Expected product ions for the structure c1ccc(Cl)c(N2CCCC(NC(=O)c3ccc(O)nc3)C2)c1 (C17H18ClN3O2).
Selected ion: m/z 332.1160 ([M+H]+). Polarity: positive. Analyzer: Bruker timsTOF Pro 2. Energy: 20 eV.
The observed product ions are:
122.024 6
194.074 64
205.098 58
211.101 9
332.117 100
